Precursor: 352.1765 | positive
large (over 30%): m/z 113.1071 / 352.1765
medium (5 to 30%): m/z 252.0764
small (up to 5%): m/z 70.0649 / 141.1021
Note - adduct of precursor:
[M+H]+
Which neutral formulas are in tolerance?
C19H29NOS2 (+0.5 ppm), C19H21N5O2 (-0.9 ppm), C12H26F4N3O2P (-1.9 ppm), C14H21F4N5O (+2.8 ppm); 20 CHNOPSFCl formulas within 5 ppm
What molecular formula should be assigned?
C19H21N5O2
Parent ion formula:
C19H22N5O2+
Which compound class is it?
Organoheterocyclic compounds > Benzodiazepines > 1,4-benzodiazepines
Identified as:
pirenzepine
Compound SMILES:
CN1CCN(CC(=O)N2c3ccccc3C(=O)Nc3cccnc32)CC1
MS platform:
Orbitrap ID-X
Energy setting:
20% (normalized)
